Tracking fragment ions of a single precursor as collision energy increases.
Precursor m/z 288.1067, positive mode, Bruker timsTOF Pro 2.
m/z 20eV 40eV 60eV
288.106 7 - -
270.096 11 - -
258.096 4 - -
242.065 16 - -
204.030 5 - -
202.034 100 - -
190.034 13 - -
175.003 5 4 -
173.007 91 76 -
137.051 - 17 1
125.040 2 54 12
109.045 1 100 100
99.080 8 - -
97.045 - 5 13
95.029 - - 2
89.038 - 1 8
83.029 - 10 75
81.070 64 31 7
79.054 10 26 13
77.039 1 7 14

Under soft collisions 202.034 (C8H9FNO2S+) leads; under hard collisions 109.045 (C7H6F+) leads.
Question: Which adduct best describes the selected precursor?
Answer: [M+H]+
Question: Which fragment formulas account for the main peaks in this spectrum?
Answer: 270.096 C13H17FNO2S+, 242.065 C11H13FNO2S+, 202.034 C8H9FNO2S+, 190.034 C7H9FNO2S+, 173.007 C7H6FO2S+, 137.051 C4H11NO2S+, 109.045 C7H6F+, 97.045 C6H6F+
Question: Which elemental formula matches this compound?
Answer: C13H18FNO3S
Question: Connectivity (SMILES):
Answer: Cc1ccc(S(=O)(=O)NCCC2CCCO2)c(F)c1
